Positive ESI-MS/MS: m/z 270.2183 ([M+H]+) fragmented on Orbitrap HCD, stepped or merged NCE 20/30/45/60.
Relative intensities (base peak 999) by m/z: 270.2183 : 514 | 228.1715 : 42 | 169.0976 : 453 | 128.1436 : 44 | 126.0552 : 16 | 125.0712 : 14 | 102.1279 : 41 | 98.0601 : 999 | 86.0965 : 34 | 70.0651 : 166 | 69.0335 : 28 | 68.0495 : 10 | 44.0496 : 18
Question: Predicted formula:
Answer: C14H27N3O2
Question: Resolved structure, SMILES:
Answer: CC(C)N(CCNC(=O)CN1CCCC1=O)C(C)C
Question: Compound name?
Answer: pramiracetam
